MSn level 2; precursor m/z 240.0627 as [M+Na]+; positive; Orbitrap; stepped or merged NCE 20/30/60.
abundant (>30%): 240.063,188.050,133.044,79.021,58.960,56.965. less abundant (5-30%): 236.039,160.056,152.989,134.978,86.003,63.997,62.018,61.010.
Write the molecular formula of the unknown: C12H11NO3. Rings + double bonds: 8. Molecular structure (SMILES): c1(OC)ccccc1-c1c[nH]cc1C(=O)O.
